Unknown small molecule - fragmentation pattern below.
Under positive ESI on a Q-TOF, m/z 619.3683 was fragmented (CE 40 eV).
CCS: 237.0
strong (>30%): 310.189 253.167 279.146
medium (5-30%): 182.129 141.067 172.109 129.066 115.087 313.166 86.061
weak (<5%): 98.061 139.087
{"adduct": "[2M+H]+", "formula": "C14H23N5O3", "smiles": "CNC(=O)NCCC(=O)N1CCOCC1c1c(C)n[nH]c1C", "name": "1-{3-[3-(3,5-dimethyl-1H-pyrazol-4-yl)morpholin-4-yl]-3-oxopropyl}-3-methylurea"}
